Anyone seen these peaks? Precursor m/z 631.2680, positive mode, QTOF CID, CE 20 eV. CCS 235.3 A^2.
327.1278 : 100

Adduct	[2M+Na]+
Neutral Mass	304.1387
Formula	C17H18F2N2O
Fragments	327.1278 C17H18F2N2NaO+
Rdbe	9
